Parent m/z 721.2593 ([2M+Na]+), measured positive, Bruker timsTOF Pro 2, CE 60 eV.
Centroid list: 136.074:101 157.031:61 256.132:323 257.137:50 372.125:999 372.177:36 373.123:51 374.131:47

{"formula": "C18H23NO4S", "precursor_ion": "C36H46N2NaO8S2+", "smiles": "c1ccc2cc(OCC(=O)N(C)C(C)CS(=O)(=O)CC)ccc2c1"}
